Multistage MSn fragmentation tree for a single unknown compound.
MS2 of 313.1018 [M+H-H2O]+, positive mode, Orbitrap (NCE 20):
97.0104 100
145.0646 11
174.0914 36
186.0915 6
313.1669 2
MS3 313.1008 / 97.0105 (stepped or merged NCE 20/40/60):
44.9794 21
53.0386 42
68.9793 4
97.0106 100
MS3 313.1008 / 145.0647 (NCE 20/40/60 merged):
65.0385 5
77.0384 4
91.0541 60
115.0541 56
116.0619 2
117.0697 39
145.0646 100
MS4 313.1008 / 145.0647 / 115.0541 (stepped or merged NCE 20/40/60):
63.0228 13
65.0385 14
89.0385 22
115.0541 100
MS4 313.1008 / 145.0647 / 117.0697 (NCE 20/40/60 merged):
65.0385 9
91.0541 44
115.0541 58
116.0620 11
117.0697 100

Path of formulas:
C17H17N2O2S+, minus C12H12N2O2 gives C5H5S+
C17H17N2O2S+, minus C7H8N2OS gives C10H9O+, minus CH2O gives C9H7+
C17H17N2O2S+, minus C7H8N2OS gives C10H9O+, minus CO gives C9H9+
Formula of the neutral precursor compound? C17H18N2O3S. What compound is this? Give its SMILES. CC(O)(CNC(=O)NCc1cccs1)c1cc2ccccc2o1.
